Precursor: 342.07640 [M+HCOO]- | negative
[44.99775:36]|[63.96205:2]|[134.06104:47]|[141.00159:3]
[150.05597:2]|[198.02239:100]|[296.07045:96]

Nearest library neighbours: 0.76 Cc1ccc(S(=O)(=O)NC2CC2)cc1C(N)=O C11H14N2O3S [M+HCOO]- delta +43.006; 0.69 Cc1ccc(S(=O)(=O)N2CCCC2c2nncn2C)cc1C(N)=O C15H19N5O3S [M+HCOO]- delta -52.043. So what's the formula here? C12H15N3O4S. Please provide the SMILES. CNC(=O)c1cccc(S(=O)(=O)N2CCNC(=O)C2)c1. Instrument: Orbitrap ID-X. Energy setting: stepped or merged NCE 15/20/60.
